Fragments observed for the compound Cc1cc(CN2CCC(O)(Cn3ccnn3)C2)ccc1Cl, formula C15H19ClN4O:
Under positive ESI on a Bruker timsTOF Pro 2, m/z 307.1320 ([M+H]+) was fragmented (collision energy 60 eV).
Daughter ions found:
strong (>30%): 77.0389 103.0546 139.0312
medium (5-30%): 102.0466 104.0624
CCS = 170.7
